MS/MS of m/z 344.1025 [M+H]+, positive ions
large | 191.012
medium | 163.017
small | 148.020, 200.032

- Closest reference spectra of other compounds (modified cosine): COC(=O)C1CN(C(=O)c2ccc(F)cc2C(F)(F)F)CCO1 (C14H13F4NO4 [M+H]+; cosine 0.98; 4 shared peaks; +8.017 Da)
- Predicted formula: C15H13F4N3O2
- Which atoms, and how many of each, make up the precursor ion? C15H14F4N3O2+
- Which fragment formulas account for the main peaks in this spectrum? 191.012 C8H3F4O+
- Double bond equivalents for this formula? 9
- Propose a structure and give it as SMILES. Cc1noc(C2CCN(C(=O)c3c(F)cccc3C(F)(F)F)C2)n1
- MS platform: Bruker timsTOF Pro 2
- Collision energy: 40 eV
- CCS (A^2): 163.6
